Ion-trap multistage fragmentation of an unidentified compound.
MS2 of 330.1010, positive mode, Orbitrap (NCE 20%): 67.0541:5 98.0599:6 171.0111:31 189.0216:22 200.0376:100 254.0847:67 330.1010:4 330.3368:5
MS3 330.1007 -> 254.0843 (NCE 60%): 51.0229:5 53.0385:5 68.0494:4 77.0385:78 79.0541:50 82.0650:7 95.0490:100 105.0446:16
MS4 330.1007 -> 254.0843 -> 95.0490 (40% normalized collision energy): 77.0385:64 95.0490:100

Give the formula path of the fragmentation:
C14H20NO6S+ -(C2H4O3)-> C12H16NO3S+ -(C6H9NO2S)-> C6H7O+
How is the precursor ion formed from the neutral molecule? [M+H]+. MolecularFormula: C14H19NO6S. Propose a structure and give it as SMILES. COc1ccccc1S(=O)(=O)N1CCC(OCC(=O)O)CC1.
